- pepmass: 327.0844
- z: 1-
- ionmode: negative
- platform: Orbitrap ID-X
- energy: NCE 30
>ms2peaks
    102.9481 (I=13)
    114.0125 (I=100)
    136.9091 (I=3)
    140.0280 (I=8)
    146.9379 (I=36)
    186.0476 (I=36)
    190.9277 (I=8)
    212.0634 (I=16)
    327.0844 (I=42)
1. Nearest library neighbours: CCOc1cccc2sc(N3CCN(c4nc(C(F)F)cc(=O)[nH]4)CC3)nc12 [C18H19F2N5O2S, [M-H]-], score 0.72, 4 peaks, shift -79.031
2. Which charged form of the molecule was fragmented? [M-H]-
3. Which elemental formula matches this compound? C12H14F2N6OS
4. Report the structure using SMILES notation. Cc1nsc(N2CCN(c3nc(C(F)F)cc(=O)[nH]3)CC2)n1
